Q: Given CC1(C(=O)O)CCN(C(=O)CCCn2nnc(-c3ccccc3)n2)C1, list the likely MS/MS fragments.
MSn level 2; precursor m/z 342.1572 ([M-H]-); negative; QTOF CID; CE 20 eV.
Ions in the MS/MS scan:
m_z = [128.0721, 145.0521, 246.1244, 296.0535, 314.1504, 342.1569];
I = [28, 18, 6, 2, 71, 100];
Collision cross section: 199.2
